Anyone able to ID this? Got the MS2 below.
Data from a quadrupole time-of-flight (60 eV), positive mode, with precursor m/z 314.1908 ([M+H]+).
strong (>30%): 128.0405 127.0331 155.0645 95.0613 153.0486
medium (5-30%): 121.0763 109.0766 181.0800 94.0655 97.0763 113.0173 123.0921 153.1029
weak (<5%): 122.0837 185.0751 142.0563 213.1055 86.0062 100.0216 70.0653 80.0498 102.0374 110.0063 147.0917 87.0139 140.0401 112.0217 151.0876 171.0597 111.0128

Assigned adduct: [M+H]+. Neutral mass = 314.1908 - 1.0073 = 313.1835 Da.
Got 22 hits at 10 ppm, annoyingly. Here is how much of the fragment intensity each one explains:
C15H27N3O2S +3.6 ppm, 88%
C13H29FNO4P +5.4 ppm, 42%
C8H24FN9OS +8.5 ppm, 39%
Alternative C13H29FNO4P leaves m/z 97.0763 unexplained; C15H27N3O2S annotates it as C5H9N2+.
Most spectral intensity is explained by C15H27N3O2S; it sits at +3.6 ppm with RDBE 4.
Fragment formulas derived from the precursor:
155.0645 C7H11N2S+, loss of C8H17NO2
153.0486 C7H9N2S+, loss of C8H19NO2
128.0405 C5H8N2S+, loss of C10H20NO2
127.0331 C5H7N2S+, loss of C10H21NO2
95.0613 C5H7N2+, loss of C10H21NO2S
Result: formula C15H27N3O2S, SMILES COCCn1c(SC(C)C(=O)NC(C)(C)C)nc(C)c1C
The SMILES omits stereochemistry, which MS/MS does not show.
